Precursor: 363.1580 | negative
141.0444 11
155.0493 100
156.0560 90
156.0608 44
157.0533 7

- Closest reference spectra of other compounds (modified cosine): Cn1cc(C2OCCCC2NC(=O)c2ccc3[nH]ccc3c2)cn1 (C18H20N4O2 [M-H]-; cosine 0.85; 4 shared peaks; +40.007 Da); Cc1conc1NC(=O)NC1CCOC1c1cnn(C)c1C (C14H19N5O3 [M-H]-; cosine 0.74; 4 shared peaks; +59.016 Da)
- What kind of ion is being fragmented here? [M-H]-
- Possible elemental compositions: C19H20N6O2 (+1.4 ppm), C9H26F2N8OS2 (+3.8 ppm), C13H22F2N6O4 (-4.9 ppm); 77 CHNOPSFCl formulas within 10 ppm
- What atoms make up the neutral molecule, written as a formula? C19H20N6O2
- Annotate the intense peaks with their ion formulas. 156.0560 C9H6N3-
- Notes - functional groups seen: methoxy; benzene ring; indole
- Structure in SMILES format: C1Cc2nnn(CCOC)c2CC1c1nc(-c2cccc3[nH]ccc23)no1
- Instrument: Bruker timsTOF Pro 2
- CE: 40 eV
- CCS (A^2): 180.3
